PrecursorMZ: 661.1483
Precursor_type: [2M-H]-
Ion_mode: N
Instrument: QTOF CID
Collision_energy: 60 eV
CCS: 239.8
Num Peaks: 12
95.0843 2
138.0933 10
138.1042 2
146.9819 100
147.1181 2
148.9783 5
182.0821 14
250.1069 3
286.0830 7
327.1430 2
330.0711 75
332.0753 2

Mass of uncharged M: 331.0787. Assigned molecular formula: C15H16ClF2NO3. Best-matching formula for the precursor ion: C30H31Cl2F4N2O6-. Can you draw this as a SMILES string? O=C(O)CC1CCCN(C(=O)c2cc(F)c(F)cc2Cl)CC1. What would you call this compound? 2-[1-(2-chloro-4,5-difluorobenzoyl)azepan-4-yl]acetic acid.
